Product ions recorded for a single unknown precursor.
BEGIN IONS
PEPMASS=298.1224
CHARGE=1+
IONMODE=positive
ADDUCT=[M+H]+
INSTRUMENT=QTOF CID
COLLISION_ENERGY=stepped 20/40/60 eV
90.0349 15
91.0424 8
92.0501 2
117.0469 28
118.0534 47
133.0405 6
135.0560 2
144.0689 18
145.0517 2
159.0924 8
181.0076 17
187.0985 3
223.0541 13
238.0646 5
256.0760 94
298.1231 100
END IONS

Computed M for [M+H]+: 298.1224 - 1.0073 = 297.1151
Mass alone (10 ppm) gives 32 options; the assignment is C13H19N3O3S, error +1.4 ppm, RDBE 6.
Formulas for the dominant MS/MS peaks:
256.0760 C10H14N3O3S+, loss of propene (C3H6)
223.0541 C10H11N2O2S+, loss of C3H9NO
181.0076 C7H5N2O2S+, loss of C6H15NO
144.0689 C9H8N2+, loss of C4H12NO3S
118.0534 C7H6N2+, loss of C6H14NO3S
Likely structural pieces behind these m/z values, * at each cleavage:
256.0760 *n1ncc2cc(S(=O)(=O)NCC(C)O)ccc21
223.0541 *S(=O)(=O)c1ccc2c(cnn2C(C)C)c1
181.0076 *n1ncc2cc(S(*)(=O)=O)ccc21
118.0534 *c1ccc2c(cnn2*)c1
In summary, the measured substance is CC(O)CNS(=O)(=O)c1ccc2c(cnn2C(C)C)c1, of composition C13H19N3O3S.
